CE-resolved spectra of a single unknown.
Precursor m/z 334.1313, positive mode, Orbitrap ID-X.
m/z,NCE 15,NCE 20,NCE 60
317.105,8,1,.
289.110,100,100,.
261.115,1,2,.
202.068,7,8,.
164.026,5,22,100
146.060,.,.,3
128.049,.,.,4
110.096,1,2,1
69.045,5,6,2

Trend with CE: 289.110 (C16H18ClN2O+) dominant early, 164.026 (C9H7ClN+) dominant late.
Selected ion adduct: [M+H]+
Main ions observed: 289.110 C16H18ClN2O+; 164.026 C9H7ClN+
What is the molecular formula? C17H20ClN3O2
What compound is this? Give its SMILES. NC(=O)C1(NC(=O)Cn2ccc3ccc(Cl)cc32)CCCCC1
